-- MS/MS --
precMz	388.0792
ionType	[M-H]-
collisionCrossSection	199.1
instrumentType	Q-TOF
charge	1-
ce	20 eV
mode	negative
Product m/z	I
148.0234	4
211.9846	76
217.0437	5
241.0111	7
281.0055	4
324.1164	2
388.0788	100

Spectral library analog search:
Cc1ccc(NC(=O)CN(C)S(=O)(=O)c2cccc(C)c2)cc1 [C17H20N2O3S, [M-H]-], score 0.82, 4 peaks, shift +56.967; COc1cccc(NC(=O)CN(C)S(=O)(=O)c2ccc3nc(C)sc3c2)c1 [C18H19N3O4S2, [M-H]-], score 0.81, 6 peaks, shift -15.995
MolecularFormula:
C18H19N3O3S2
Elemental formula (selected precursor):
C18H18N3O3S2-
Major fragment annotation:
281.0055 C11H9N2O3S2-, 241.0111 C9H9N2O2S2-, 211.9846 C8H6NO2S2-, 148.0234 C8H6NS-
RDBE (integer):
11
Structural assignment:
c1(C)ccc(NC(=O)CN(C)S(=O)(=O)c2ccc3nc(C)sc3c2)cc1
